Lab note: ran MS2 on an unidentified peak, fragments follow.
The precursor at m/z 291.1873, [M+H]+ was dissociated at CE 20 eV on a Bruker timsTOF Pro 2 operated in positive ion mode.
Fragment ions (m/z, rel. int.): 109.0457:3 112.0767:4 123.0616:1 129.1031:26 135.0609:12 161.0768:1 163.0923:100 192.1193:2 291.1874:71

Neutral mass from [M+H]+: 291.1873 - 1.0073 = 290.1800 Da.
10 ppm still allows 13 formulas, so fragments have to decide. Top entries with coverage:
C17H23FN2O +2.0 ppm, 100%
C9H22N8O3 -5.0 ppm, 20%
C10H20F2N8 +7.3 ppm, 89%
C12H26N4O2S +8.2 ppm, 97%
The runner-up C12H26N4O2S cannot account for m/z 109.0457, which C17H23FN2O explains as C7H6F+.
The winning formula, C17H23FN2O, shows a +2.0 ppm deviation and RDBE 7.
Candidate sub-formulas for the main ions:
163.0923 C11H12F+, loss of C6H12N2O
135.0609 C9H8F+, loss of C8H16N2O
129.1031 C6H13N2O+, loss of C11H11F
112.0767 C6H10NO+, loss of C11H14FN
Substructures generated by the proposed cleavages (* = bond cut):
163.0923 *C1CC(C)(c2ccc(F)cc2)C1
129.1031 *NCCC1CCC(=O)N1
112.0767 *CCC1CCC(=O)N1
This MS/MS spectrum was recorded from CC1(c2ccc(F)cc2)CC(NCCC2CCC(=O)N2)C1, which has the formula C17H23FN2O.
